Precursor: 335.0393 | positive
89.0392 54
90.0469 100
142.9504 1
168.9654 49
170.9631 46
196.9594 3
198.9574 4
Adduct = [M+H]+
Neutral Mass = 334.0317
Formula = C15H15BrN2O2
Smiles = Cc1noc(C2CC2)c1NC(=O)c1cccc(Br)c1C
Instrument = Bruker timsTOF Pro 2
Collision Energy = 60 eV
Ccs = 174.0
